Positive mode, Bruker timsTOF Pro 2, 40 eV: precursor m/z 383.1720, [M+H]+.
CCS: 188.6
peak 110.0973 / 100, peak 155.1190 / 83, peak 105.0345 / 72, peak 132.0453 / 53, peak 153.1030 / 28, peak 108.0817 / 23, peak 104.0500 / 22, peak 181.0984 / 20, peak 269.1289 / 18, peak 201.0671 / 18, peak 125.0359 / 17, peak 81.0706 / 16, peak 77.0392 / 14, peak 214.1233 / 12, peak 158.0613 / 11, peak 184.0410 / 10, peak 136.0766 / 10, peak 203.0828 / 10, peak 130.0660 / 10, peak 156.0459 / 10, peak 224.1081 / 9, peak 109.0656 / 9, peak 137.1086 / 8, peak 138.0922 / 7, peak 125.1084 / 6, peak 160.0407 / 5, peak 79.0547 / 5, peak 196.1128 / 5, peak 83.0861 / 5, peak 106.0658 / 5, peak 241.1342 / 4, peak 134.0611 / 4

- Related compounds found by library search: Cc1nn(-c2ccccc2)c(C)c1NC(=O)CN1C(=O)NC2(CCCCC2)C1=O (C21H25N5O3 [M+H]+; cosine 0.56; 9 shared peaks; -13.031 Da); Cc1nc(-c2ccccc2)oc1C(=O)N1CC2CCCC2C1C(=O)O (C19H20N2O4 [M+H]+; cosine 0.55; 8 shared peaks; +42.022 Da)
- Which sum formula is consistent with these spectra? C20H22N4O4
- Looking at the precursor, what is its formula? C20H23N4O4+
- Major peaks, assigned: 155.1190 C8H15N2O+; 153.1030 C8H13N2O+; 132.0453 C8H6NO+; 110.0973 C7H12N+; 105.0345 C7H5O+
- Rings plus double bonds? 12
- Groups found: imide; urea; benzene ring; piperazine
- Propose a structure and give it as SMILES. c1(C)noc(-c2ccccc2)c1NC(=O)N1CC(=O)NC(=O)C12CCCCC2
